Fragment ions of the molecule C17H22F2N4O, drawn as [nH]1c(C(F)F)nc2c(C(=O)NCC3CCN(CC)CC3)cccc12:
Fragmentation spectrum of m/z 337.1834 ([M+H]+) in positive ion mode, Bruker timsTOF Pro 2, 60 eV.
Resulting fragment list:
195.041 999
167.042 998 C8H5F2N2+
126.128 489 C8H16N+
117.045 334
175.032 216 C9H4FN2O+
155.027 151
147.036 110
116.038 100
